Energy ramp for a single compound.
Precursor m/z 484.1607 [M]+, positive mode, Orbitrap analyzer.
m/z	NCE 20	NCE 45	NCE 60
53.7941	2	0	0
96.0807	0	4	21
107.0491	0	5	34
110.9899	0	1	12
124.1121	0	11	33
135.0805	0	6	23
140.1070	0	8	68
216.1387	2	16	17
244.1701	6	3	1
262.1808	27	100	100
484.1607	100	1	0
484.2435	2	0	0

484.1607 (C26H30NO4S2+) is most intense at low collision energy but is overtaken by 262.1808 (C16H24NO2+) at high collision energy.
1. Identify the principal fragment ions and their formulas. 262.1808 C16H24NO2+; 216.1387 C14H18NO+; 140.1070 C8H14NO+; 135.0805 C9H11O+; 124.1121 C8H14N+; 110.9899 C5H3OS+; 107.0491 C7H7O+; 96.0807 C6H10N+
2. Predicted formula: C26H30NO4S2+
3. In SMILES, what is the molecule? O=C(OC1C[N+]2(CCCOc3ccccc3)CCC1CC2)C(O)(c1cccs1)c1cccs1
4. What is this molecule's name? Aclidinium
